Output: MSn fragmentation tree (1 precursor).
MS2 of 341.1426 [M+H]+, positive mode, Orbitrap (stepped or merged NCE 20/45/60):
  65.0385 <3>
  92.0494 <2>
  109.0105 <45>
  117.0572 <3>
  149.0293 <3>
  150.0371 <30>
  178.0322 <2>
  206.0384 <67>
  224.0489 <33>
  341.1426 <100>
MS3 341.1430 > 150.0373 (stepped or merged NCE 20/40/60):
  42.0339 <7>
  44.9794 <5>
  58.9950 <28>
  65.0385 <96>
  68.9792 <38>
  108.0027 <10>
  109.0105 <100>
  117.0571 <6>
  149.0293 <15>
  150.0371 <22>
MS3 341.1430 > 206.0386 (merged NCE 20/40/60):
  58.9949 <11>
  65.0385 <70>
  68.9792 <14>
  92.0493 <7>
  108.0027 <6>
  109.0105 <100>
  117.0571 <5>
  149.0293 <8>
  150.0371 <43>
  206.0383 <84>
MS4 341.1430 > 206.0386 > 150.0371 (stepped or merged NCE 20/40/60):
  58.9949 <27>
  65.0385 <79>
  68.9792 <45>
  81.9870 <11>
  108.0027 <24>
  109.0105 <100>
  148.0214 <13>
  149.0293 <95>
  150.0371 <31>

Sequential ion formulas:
C18H21N4OS+ -(C9H13N)-> C9H8N3OS+ -(CN2O)-> C8H8NS+
Proposed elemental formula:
C18H20N4OS
Candidate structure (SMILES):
Cc1nc(C)c(-c2cc(C(=O)NCCCc3ccccc3)n[nH]2)s1
